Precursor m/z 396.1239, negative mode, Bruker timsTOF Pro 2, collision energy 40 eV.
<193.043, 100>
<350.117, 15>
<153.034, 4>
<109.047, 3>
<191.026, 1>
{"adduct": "[M+HCOO]-", "neutral_mass": "351.1237", "formula": "C18H22ClNO4", "fragments": "350.117 C18H21ClNO4-, 193.043 C11H10ClO-, 153.034 C11H5O-", "rdbe": "8", "smiles": "COC1(CNC(=O)C2CC23CCOc2ccc(Cl)cc23)CCOC1"}
